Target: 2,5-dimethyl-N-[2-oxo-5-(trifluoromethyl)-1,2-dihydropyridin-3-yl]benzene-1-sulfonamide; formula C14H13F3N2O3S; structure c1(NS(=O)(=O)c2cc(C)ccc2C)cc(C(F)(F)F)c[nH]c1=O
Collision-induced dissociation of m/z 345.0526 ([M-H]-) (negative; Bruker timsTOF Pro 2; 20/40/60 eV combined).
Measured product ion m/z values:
63.9636  6
105.0713  17
148.0256  3
169.0330  100
176.0207  6
345.0536  54
CCS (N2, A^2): 166.9
